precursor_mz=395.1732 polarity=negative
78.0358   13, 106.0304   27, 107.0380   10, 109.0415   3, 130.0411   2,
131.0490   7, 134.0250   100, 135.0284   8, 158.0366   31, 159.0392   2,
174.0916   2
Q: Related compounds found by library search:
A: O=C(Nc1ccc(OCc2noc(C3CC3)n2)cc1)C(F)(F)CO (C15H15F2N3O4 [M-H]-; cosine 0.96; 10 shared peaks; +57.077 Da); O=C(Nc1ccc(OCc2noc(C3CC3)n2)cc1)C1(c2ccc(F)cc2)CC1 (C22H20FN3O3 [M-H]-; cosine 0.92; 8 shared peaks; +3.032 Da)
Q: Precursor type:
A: [M-H]-
Q: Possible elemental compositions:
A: C21H24N4O4 (+1.8 ppm), C13H29ClN8O2S (-4.5 ppm), C18H34Cl2N2OS (+9.1 ppm), C13H25FN6O7 (+9.1 ppm), C17H28N6OS2 (+9.8 ppm); 100 CHNOPSFCl formulas within 10 ppm
Q: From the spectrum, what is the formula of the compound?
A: C21H24N4O4
Q: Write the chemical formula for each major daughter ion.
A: 158.0366 C8H4N3O-, 134.0250 C7H4NO2-, 106.0304 C6H4NO-
Q: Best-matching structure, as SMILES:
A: O=C(Nc1ccc(OCc2noc(C3CC3)n2)cc1)C1CC(=O)N(CC2CC2)C1
Q: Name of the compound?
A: N-{4-[(5-cyclopropyl-1,2,4-oxadiazol-3-yl)methoxy]phenyl}-1-(cyclopropylmethyl)-5-oxopyrrolidine-3-carboxamide
Q: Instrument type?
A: Bruker timsTOF Pro 2
Q: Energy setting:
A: 60 eV
Q: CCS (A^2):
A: 208.2
